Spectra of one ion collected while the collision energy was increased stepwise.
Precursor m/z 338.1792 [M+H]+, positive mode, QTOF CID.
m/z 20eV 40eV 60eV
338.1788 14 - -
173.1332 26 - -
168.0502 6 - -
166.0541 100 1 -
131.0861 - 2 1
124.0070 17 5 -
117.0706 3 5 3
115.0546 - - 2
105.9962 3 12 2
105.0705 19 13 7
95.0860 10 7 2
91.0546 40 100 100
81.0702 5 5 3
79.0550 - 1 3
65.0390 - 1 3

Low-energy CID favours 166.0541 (C5H12NO3S+), whereas high-energy CID favours 91.0546 (C7H7+).
1. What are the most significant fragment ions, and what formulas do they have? 173.1332 C13H17+; 166.0541 C5H12NO3S+; 124.0070 C2H6NO3S+; 105.9962 C2H4NO2S+; 105.0705 C8H9+; 95.0860 C7H11+; 91.0546 C7H7+
2. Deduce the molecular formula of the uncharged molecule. C18H27NO3S
3. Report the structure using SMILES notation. CC(C)S(=O)(=O)CC(=O)NC1CCCCC1Cc1ccccc1
4. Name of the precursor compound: N-(2-benzylcyclohexyl)-2-(propane-2-sulfonyl)acetamide
